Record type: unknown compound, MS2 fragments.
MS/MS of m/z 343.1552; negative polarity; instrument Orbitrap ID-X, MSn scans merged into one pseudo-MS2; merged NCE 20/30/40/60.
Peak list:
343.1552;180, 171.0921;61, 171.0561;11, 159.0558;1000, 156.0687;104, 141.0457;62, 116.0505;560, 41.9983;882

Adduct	[M-H]-
Formula	C21H20N4O
Smiles	Cn1nccc1-c1ccc(CCNC(=O)c2cc3ccccc3[nH]2)cc1
